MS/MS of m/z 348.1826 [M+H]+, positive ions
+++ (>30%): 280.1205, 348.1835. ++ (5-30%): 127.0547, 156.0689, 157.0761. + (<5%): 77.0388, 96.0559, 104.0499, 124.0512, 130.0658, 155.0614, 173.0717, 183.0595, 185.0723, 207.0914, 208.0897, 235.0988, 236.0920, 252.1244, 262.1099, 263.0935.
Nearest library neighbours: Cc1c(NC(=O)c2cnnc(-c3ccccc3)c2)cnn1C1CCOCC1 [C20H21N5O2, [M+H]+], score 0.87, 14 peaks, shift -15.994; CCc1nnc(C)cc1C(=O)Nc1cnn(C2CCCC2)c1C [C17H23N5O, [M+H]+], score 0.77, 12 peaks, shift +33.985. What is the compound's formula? C20H21N5O. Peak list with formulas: 280.1205 C15H14N5O+, 185.0723 C11H9N2O+, 157.0761 C10H9N2+, 156.0689 C10H8N2+, 155.0614 C10H7N2+, 130.0658 C9H8N+, 96.0559 C4H6N3+. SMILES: Cc1c(NC(=O)c2cnnc(-c3ccccc3)c2)cnn1C1CCCC1. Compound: N-(1-cyclopentyl-5-methyl-1H-pyrazol-4-yl)-6-phenylpyridazine-4-carboxamide. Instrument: Bruker timsTOF Pro 2. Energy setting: 20/40/60 eV combined. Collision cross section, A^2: 199.4.
